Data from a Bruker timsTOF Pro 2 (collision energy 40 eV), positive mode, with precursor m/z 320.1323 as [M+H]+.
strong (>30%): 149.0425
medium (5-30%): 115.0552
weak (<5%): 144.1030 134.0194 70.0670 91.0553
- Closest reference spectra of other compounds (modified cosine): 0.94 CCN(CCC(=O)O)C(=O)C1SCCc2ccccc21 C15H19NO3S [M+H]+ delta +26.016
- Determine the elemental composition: C17H21NO3S
- What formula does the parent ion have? C17H22NO3S+
- Annotation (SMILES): CC(CN(C(=O)C1SCCc2ccccc21)C1CC1)C(=O)O
- Title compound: 3-[N-cyclopropyl-1-(3,4-dihydro-1H-2-benzothiopyran-1-yl)formamido]-2-methylpropanoic acid
